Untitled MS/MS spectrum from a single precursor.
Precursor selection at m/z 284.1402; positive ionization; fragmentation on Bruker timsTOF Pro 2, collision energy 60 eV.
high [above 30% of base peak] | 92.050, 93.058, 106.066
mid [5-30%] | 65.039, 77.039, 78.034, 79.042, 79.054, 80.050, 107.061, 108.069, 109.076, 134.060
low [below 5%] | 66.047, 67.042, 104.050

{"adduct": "[M+H]+", "neutral_mass": "283.1321", "precursor_ion": "C16H18N3O2+", "formula": "C16H17N3O2", "rdbe": "10", "smiles": "c1ccc(CCC(=O)Nc2ccc(NC(C)=O)cc2)cn1"}
